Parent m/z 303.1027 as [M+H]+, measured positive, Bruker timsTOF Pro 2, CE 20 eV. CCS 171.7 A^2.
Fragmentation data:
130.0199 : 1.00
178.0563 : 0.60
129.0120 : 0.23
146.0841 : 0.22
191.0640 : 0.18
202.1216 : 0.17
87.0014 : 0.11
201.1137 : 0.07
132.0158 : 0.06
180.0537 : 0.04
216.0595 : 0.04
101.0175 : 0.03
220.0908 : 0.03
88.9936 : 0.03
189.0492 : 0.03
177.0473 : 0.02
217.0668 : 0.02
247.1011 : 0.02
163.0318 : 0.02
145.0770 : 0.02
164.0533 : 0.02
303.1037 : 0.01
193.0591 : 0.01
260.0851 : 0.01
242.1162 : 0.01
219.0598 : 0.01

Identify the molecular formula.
C13H14N6OS
SMILES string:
Cc1cc(C)cc(-n2nnnc2SCc2nnc(C)o2)c1
